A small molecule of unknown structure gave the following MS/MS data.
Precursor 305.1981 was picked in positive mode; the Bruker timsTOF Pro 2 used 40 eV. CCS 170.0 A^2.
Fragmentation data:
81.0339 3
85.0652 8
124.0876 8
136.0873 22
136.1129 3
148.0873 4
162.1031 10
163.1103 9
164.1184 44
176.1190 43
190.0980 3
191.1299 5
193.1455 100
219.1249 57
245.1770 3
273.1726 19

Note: [M+H]+ assumed; M = 305.1981 - 1.0073 = 304.1908 Da.
Neutral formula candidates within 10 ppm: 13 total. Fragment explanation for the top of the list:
C13H25FN4O3 -0.8 ppm, 73%
C14H29N2O3P -2.5 ppm, 98%
C16H24N4O2 +3.0 ppm, 100%
C15H29ClN2O2 -3.1 ppm, 96%
C9H21FN10O +8.0 ppm, 96%
Equal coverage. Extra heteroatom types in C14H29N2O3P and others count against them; C16H24N4O2 stands (+3.0 ppm, RDBE 7).
Here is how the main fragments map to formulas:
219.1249 C11H15N4O+, loss of C5H10O
193.1455 C10H17N4+, loss of C6H8O2
176.1190 C10H14N3+, loss of C6H11NO2
164.1184 C9H14N3+, loss of C7H11NO2
136.0873 C7H10N3+, loss of C9H15NO2
The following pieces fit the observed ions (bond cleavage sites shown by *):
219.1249 *C(=O)N1CCCC(c2nnc3n2CCC3)C1
193.1455 *N1CCCC(c2nnc3n2CCC3)C1
176.1190 *CCCC(C*)c1nnc2n1CCC2
We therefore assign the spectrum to COC(C(=O)N1CCCC(c2nnc3n2CCC3)C1)C1CC1, a compound of formula C16H24N4O2.
Stereochemistry: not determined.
